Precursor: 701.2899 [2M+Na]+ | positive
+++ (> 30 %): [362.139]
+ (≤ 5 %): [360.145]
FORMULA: C18H18FN5O
INSTRUMENT: Bruker timsTOF Pro 2
COLLISION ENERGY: 40 eV
CCS: 256.9
